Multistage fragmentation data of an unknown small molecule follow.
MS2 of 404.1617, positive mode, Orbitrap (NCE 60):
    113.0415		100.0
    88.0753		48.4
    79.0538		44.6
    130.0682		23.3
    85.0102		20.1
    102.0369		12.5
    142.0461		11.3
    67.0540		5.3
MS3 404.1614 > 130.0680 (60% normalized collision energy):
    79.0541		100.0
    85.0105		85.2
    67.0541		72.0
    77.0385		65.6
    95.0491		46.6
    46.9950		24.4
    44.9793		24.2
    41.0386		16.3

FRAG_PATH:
C18H25F3N3O2S+ -(C12H13F3N2O2)-> C6H12NS+
{"adduct": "[M+H]+", "formula": "C18H24F3N3O2S", "smiles": "O=C(NCC1(N2CCOCC2)CCSCC1)Nc1ccccc1C(F)(F)F"}
